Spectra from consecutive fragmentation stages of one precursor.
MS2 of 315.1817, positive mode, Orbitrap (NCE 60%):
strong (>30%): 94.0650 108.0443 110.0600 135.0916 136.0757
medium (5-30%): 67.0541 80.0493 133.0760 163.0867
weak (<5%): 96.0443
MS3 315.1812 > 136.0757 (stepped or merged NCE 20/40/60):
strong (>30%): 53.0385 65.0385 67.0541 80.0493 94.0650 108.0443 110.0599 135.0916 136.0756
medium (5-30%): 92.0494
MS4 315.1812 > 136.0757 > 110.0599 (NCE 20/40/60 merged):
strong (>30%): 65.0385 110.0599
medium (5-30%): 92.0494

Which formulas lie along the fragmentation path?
C17H23N4O2+ -(C9H13N3O)-> C8H10NO+ -(C2H2)-> C6H8NO+
How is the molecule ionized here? [M+H]+
Which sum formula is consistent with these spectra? C17H22N4O2
Tentative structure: CCOc1ncccc1CNC(=O)C1CCc2nc(C)[nH]c2C1
